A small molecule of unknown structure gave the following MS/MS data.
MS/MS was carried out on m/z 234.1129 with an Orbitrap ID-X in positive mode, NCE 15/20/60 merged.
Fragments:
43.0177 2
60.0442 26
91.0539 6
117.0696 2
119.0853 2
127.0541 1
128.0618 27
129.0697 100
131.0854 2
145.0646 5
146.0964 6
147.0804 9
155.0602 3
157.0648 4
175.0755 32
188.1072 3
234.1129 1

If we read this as [M+H]+, the neutral should be 234.1129 - 1.0073 = 233.1056 Da.
Got 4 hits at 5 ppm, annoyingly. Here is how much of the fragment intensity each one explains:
C6H15N7OS -1.1 ppm, 26%
C13H15NO3 +1.8 ppm, 99%
C11H17F2NS +2.8 ppm, 4%
C10H16FNO4 -3.1 ppm, 14%
C13H15NO3 accounts for m/z 129.0697 as C10H9+, something the runner-up C6H15N7OS cannot do.
Scoring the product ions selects C13H15NO3 (mass error +1.8 ppm, RDBE 7).
Interpreting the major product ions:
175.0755 C11H11O2+, loss of C2H5NO
147.0804 C10H11O+, loss of C3H5NO2
146.0964 C10H12N+, loss of C3H4O3
129.0697 C10H9+, loss of C3H7NO3
128.0618 C10H8+, loss of C3H8NO3
91.0539 C7H7+, loss of C6H9NO3; benzyl/tropylium
60.0442 C2H6NO+, loss of C11H10O2
So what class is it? Benzenoids > Naphthalenes
Best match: CC(=O)NC1(C(=O)O)CCCc2ccccc21 [C13H15NO3]
Note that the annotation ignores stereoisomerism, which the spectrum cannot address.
